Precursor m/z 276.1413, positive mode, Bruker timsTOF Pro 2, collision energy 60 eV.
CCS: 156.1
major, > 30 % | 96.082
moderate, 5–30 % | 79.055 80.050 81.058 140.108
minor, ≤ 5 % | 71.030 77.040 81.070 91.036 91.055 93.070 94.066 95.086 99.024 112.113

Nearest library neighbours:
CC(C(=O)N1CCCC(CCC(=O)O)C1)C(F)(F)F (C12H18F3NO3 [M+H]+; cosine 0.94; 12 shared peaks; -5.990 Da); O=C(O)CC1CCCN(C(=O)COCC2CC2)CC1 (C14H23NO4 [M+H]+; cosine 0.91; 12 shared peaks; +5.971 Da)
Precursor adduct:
[M+H]+
Identify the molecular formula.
C13H19F2NO3
Write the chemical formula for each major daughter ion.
140.108 C8H14NO+; 96.082 C6H10N+; 81.070 C6H9+; 81.058 C5H7N+; 71.030 C4H4F+
Structural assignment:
CC1C(C(=O)N2CCCC(CCC(=O)O)C2)C1(F)F
